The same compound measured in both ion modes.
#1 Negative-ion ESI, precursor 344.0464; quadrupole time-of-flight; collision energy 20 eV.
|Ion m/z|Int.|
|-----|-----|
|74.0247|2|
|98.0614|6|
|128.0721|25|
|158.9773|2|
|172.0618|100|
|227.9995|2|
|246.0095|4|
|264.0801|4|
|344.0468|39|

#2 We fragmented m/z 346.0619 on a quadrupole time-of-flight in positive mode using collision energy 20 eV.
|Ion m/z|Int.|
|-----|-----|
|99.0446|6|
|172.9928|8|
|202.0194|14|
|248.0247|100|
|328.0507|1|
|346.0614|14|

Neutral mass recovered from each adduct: 345.0537 from 344.0464 as [M-H]-; 345.0546 from 346.0619 as [M+H]+.
Formula	C15H17Cl2NO4
Fragments	from the [M+H]+ precursor, 248.0247 C10H12Cl2NO2+; 202.0194 C9H10Cl2N+; 172.9928 C8H7Cl2+; 99.0446 C5H7O2+
Smiles	C(=O)(O)CN(CCc1ccc(Cl)cc1Cl)C(=O)C1CCOC1
Name	2-{N-[2-(2,4-dichlorophenyl)ethyl]-1-(oxolan-3-yl)formamido}acetic acid
